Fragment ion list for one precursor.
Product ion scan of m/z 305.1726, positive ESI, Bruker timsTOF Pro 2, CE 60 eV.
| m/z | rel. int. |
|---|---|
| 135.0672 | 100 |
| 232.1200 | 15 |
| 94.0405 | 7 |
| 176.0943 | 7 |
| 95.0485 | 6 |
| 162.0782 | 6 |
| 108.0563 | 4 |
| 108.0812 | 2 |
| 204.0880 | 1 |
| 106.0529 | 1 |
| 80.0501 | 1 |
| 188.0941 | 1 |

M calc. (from [M+H]+): 305.1726 - 1.0073 = 304.1653 Da
10 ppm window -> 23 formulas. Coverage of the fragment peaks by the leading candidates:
C14H20N6O2 +1.8 ppm, 100%
C11H21FN6O3 -2.0 ppm, 99%
C9H20F4N6O +6.1 ppm, 80%
C12H19F3N6 +9.8 ppm, 91%
best_formula=C14H20N6O2 ppm_error=+1.8 rdbe=8
Main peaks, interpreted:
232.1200 C11H14N5O+, loss of C3H7NO
176.0943 C8H10N5+, loss of C6H11NO2
162.0782 C7H8N5+, loss of C7H13NO2
135.0672 C6H7N4+, loss of C8H14N2O2
95.0485 C6H7O+, loss of C8H14N6O
Spectrum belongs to 2-(3-hydroxy-1-{2-methyl-[1,2,4]triazolo[1,5-b]pyridazin-6-yl}piperidin-3-yl)-N-methylacetamide (C14H20N6O2); structure given as CNC(=O)CC1(O)CCCN(c2ccc3nc(C)nn3n2)C1.
